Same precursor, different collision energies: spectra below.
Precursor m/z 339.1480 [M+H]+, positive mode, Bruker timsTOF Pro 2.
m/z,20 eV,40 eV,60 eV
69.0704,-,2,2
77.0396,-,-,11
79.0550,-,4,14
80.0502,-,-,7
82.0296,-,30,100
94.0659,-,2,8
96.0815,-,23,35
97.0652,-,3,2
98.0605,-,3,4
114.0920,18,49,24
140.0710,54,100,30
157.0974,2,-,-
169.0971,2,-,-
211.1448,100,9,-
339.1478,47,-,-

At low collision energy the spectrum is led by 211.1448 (C11H19N2O2+); at high energy, 82.0296 (C4H4NO+) takes over.
Question: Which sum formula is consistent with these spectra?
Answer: C17H23ClN2O3
Question: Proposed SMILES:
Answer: CCC(CNC(=O)N1CC2CCC(C1)O2)Oc1ccccc1Cl
Question: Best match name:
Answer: N-[2-(2-chlorophenoxy)butyl]-8-oxa-3-azabicyclo[3.2.1]octane-3-carboxamide
